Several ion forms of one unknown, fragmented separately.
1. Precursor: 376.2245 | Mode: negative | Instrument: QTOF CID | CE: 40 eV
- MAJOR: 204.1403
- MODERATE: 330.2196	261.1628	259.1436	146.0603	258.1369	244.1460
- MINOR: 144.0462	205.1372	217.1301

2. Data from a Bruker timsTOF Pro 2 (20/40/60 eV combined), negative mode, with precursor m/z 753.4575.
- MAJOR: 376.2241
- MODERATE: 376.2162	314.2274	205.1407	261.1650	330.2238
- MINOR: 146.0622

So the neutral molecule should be 377.2318 from 376.2245 as [M-H]-; 377.2324 from 753.4575 as [2M-H]-.
Composition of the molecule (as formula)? C20H31N3O4
Major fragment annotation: from the [2M-H]- precursor, 376.2241 C20H30N3O4-, 146.0622 C9H8NO-
SMILES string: CC1CN(Cc2ccc(C(=O)N(CCN(C)C)CC(=O)O)cc2)CC(C)O1
